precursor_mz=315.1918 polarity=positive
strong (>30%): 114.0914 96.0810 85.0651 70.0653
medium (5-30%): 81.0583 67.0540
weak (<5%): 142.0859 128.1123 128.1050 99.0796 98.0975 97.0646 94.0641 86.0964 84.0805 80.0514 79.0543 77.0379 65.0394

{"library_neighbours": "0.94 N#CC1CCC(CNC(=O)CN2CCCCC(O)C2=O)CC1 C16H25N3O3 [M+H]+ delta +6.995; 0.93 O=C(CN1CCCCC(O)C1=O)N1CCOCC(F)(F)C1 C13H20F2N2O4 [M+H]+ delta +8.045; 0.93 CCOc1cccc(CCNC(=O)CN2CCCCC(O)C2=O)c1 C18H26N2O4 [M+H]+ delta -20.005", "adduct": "[M+H]+", "neutral_mass": "314.1842", "formula": "C15H26N2O5", "smiles": "C(=O)(CN1CCCCC(O)C1=O)N1CCC(O)(COC)CC1", "instrument": "Bruker timsTOF Pro 2", "collision_energy": "60 eV", "ccs": "175.1"}
